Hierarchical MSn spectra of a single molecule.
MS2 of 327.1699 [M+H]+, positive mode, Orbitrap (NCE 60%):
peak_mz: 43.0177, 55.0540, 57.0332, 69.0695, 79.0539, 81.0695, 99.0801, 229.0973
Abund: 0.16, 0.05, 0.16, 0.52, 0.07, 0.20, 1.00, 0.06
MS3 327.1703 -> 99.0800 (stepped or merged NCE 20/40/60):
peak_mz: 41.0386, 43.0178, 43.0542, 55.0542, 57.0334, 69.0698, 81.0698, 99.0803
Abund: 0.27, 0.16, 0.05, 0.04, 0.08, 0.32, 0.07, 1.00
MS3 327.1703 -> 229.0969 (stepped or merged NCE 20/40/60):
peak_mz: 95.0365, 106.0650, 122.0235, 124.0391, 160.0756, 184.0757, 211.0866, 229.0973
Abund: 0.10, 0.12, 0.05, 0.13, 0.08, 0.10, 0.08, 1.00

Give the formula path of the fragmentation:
C19H23N2O3+ -(C13H12N2O2)-> C6H11O+
C19H23N2O3+ -(C6H10O)-> C13H13N2O2+
Question: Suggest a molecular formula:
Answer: C19H22N2O3
Question: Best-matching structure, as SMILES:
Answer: CN(C(=O)c1ccc(OCC2CCOCC2)nc1)c1ccccc1
